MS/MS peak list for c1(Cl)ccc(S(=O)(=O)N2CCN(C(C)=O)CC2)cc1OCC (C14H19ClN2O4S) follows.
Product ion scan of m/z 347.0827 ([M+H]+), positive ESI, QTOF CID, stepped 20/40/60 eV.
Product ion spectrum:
305.0721	100
85.0761	42
347.0823	19
91.0543	15
218.9880	13
142.9898	12
98.9996	12
155.0261	11
